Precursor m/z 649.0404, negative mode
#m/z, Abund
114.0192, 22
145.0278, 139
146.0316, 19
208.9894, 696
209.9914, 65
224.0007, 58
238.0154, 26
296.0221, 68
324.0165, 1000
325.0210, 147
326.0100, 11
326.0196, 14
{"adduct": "[2M-H]-", "formula": "C11H10F3NO5S", "precursor_ion": "C22H19F6N2O10S2-", "rdbe": "6", "name": "3-hydroxy-1-[2-(trifluoromethyl)benzenesulfonyl]azetidine-3-carboxylic acid", "smiles": "O=C(O)C1(O)CN(S(=O)(=O)c2ccccc2C(F)(F)F)C1", "instrument": "Bruker timsTOF Pro 2", "collision_energy": "40 eV", "ccs": "223.2"}
